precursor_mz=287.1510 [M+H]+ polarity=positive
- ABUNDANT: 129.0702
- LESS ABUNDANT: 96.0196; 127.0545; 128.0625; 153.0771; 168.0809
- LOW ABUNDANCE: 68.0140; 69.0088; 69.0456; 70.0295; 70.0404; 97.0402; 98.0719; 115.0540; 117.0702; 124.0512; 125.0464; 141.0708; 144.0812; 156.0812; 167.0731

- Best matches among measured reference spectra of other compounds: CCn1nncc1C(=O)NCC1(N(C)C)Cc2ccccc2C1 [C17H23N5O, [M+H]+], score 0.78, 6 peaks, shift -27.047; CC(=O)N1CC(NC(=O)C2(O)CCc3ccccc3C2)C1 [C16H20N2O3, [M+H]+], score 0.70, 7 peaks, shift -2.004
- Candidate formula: C15H18N4O2
- MS2 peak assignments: 153.0771 C6H9N4O+; 129.0702 C10H9+; 128.0625 C10H8+; 127.0545 C10H7+; 96.0196 C3H2N3O+
- What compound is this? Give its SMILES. CCn1nncc1C(=O)NCC1(O)Cc2ccccc2C1
- Instrument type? Bruker timsTOF Pro 2
- Which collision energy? 40 eV
- CCS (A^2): 172.2
